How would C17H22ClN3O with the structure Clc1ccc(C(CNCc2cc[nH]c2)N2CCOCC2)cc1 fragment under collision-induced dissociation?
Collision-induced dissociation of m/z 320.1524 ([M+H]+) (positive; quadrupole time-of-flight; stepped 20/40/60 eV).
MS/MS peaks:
MZ: [80.050,88.076,118.065,119.073,130.066,154.043,154.065,168.081,169.089,190.043,204.058,216.058,224.085,233.084,241.110,320.151]
RelativeIntensity: [100,27,13,28,3,34,5,19,17,4,89,6,30,27,72,5]
